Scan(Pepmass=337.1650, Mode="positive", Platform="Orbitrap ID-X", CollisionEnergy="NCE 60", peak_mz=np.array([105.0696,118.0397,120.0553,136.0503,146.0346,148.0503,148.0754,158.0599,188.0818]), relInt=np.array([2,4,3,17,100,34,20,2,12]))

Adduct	[M+H]+
Neutral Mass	336.1586
Formula	C19H20N4O2
Groups	amide; phenol; benzene ring; pyridine; pyrazole
Smiles	CC(C)n1ncc2cc(C(=O)N3CCc4ccc(O)cc4C3)cnc21
